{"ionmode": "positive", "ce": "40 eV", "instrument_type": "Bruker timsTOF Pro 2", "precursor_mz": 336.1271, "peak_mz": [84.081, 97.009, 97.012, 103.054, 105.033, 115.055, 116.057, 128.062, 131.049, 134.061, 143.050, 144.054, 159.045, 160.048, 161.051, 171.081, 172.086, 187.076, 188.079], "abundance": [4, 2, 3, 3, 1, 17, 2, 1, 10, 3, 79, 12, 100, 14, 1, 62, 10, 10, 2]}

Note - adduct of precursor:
[M+H]+
State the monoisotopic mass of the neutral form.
335.1191
So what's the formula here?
C17H21NO4S
Which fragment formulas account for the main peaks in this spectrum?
171.081 C12H11O+; 143.050 C10H7O+; 115.055 C9H7+; 84.081 C5H10N+
Which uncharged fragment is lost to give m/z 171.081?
C5H11NO3S
How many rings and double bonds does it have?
8
What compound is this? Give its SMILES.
CCOc1ccc(S(=O)(=O)NCC2CCCO2)c2ccccc12
Assigned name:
4-ethoxy-N-[(oxolan-2-yl)methyl]naphthalene-1-sulfonamide
